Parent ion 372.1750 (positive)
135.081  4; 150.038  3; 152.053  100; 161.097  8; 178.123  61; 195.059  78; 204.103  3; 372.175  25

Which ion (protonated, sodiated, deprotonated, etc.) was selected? [M+H]+. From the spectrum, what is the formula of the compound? C20H25N3O2S. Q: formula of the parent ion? C20H26N3O2S+. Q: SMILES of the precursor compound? c12cc(OC)ccc1CN(C(=O)NC(c1nc(C)cs1)C1CC1)CCC2. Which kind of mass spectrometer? Bruker timsTOF Pro 2. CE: 20 eV. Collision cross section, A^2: 187.2.
